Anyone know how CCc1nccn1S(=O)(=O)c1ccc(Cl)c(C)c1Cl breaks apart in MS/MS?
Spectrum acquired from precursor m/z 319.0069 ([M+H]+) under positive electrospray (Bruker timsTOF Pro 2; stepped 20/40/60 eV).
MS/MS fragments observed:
#ProductMz, norm. int., assignment
89.039, 23.8, C7H5+
95.061, 24.4, C5H7N2+
123.000, 47.6, C7H4Cl+
124.008, 21.1, C7H5Cl+
158.977, 100.0, C7H5Cl2+
174.972, 19.8, 
222.939, 42.2, C7H5Cl2O2S+
319.007, 64.6, C12H13Cl2N2O2S+
Collision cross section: 161.8
